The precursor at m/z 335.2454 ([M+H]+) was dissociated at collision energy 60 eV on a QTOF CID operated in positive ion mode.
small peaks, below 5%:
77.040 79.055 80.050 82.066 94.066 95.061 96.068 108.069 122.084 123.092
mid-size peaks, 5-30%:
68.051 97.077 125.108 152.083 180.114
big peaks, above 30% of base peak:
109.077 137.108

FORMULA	C18H30N4O2
SMILES	CCOC1CC(NC(=O)NCc2c(C)nn(CC)c2C)C12CCC2
